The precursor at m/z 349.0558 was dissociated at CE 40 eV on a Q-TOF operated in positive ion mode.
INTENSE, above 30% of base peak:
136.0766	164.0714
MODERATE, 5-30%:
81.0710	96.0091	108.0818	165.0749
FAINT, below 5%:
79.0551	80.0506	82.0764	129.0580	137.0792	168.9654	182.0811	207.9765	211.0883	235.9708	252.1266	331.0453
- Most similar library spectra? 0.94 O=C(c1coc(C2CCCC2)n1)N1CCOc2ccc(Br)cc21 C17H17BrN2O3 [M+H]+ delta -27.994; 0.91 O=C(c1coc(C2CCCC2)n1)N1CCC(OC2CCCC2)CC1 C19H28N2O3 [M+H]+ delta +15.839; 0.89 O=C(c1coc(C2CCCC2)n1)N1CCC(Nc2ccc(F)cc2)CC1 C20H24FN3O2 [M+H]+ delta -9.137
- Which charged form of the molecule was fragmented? [M+H]+
- Neutral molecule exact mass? 348.0473
- What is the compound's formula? C16H17BrN2O2
- Interpreted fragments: 331.0453 C16H16BrN2O+, 252.1266 C16H16N2O+, 164.0714 C9H10NO2+, 136.0766 C8H10NO+, 108.0818 C7H10N+, 96.0091 C4H2NO2+
- Predicted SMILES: Cc1cc(Br)ccc1NC(=O)c1coc(C2CCCC2)n1
